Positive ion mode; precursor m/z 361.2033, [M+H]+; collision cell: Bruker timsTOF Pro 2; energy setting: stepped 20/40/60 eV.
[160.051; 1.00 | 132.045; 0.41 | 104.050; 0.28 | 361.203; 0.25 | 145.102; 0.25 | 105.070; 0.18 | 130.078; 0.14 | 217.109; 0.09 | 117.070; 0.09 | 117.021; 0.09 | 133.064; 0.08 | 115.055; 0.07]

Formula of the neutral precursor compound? C22H24N4O. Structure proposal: Cc1ccccc1C1CC(N(C(=O)c2ccc3c(c2)nnn3C)C2CC2)C1.
